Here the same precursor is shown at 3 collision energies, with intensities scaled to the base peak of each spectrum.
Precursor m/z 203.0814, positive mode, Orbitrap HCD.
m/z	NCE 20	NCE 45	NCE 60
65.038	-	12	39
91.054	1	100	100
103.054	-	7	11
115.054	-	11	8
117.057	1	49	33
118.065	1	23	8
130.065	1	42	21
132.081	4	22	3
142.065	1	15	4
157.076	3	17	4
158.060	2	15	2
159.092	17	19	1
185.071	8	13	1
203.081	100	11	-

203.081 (C11H11N2O2+) dominates at low energy and 91.054 (C7H7+) at high energy.
State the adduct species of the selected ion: [M+H]+. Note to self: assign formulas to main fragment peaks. 185.071 C11H9N2O+; 159.092 C10H11N2+; 157.076 C10H9N2+; 142.065 C10H8N+; 91.054 C7H7+. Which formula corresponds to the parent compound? C11H10N2O2. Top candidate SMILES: Cc1ccccc1-n1cc(C(=O)O)cn1.
